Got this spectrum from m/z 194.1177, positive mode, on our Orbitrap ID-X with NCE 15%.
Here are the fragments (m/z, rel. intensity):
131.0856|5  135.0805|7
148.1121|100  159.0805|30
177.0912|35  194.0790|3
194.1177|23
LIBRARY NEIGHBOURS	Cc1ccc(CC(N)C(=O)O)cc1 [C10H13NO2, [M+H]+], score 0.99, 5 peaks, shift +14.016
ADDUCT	[M+H]+
NEUTRAL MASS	193.1103
CANDIDATE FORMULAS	C11H15NO2 (+0.7 ppm)
FORMULA	C11H15NO2
PRECURSOR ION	C11H16NO2+
GROUPS	carboxylic acid; primary amine; benzene ring
SMILES	Cc1ccc(CC(N)C(=O)O)cc1C
